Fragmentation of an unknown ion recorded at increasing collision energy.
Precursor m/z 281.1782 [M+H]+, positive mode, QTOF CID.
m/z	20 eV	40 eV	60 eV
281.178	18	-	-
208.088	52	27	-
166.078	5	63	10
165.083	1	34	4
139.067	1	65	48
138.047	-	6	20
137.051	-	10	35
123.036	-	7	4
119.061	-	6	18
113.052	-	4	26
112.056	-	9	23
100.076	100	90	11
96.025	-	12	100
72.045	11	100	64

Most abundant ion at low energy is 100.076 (C5H10NO+); at high energy it is 96.025 (C5H3FN+).
Fragments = 208.088 C10H11FN3O+, 166.078 C8H9FN3+, 165.083 C9H10FN2+, 139.067 C7H8FN2+, 137.051 C7H6FN2+, 119.061 C7H7N2+, 113.052 C5H6FN2+, 100.076 C5H10NO+
Formula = C14H21FN4O
Smiles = c1(N2CCN(C(=O)N(CC)CC)CC2)ncccc1F
Name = N,N-diethyl-4-(3-fluoropyridin-2-yl)piperazine-1-carboxamide
